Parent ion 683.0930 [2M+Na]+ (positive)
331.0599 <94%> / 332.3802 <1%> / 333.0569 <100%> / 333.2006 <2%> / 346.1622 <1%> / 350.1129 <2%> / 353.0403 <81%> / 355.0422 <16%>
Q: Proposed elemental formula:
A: C15H11ClN4O3
Q: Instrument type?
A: Bruker timsTOF Pro 2
Q: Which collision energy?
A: stepped 20/40/60 eV
Q: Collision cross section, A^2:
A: 232.7
